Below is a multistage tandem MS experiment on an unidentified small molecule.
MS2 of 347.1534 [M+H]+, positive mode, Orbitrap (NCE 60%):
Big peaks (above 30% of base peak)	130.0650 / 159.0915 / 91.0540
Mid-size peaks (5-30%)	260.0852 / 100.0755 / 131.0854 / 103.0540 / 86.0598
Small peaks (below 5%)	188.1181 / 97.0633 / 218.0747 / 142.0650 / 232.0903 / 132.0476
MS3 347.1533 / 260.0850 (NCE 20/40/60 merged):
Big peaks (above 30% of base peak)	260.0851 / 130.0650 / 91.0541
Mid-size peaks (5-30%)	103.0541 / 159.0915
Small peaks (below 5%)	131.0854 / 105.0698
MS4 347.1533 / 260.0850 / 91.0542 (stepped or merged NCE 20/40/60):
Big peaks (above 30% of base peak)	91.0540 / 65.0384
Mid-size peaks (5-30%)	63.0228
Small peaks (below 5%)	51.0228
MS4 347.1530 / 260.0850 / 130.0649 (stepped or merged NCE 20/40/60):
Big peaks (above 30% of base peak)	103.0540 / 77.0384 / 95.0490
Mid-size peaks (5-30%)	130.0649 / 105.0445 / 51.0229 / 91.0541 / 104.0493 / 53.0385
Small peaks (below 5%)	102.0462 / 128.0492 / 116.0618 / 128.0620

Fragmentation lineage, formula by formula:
C17H23N4O2S+, minus C4H9NO gives C13H14N3OS+, minus C6H7N3OS gives C7H7+
FORMULA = C17H22N4O2S
SMILES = Cn1c(CCc2ccccc2)nnc1SCC(=O)N1CCOCC1
